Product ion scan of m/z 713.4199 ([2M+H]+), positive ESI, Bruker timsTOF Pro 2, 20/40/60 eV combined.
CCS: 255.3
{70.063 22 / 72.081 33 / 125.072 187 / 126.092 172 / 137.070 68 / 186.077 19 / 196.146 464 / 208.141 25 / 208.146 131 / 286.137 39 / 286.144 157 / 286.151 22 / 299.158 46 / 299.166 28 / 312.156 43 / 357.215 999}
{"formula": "C17H24N8O", "fragments": "357.215 C17H25N8O+; 286.144 C13H16N7O+; 196.146 C10H18N3O+; 126.092 C7H12NO+; 125.072 C6H9N2O+", "smiles": "CCN1CCOC(CNc2ncnc3c2cnn3C)C1c1cncn1C"}
